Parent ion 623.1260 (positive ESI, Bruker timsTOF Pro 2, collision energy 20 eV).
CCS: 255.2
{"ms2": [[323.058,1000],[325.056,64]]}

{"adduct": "[2M+Na]+", "formula": "C14H12N4O2S"}
